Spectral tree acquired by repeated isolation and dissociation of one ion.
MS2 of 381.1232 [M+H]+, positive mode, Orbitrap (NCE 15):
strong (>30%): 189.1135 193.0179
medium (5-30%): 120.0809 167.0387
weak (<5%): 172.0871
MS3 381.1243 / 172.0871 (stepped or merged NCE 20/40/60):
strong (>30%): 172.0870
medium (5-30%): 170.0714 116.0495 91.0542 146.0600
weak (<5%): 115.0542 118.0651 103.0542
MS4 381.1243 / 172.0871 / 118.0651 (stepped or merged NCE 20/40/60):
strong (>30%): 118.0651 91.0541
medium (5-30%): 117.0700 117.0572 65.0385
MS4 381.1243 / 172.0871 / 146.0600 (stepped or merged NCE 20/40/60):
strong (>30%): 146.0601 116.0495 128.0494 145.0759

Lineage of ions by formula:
C17H17N8OS+, minus C7H7N5OS gives C10H10N3+, minus C2H2N2 gives C8H8N+
Determine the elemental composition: C17H16N8OS. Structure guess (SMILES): O=C(NCc1ccccc1Cn1cncn1)Nc1cn[nH]c1-c1nccs1.
